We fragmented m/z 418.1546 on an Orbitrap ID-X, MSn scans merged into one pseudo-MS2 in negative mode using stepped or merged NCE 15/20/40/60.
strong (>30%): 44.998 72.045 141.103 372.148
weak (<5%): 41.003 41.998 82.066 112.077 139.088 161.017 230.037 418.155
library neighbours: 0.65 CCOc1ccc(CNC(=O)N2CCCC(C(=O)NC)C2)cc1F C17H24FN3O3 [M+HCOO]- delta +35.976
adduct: [M+HCOO]-
neutral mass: 373.1557
formula: C20H24ClN3O2
precursor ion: C21H25ClN3O4-
neutral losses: CH2O2 (formic acid from the adduct) to 372.148
groups: amide, urea, benzene ring, piperidine, aryl chloride
smiles: CNC(=O)C1CCCN(C(=O)NC(C)c2ccc(Cl)c3ccccc23)C1
name: N1-[1-(4-chloronaphthalen-1-yl)ethyl]-N3-methylpiperidine-1,3-dicarboxamide
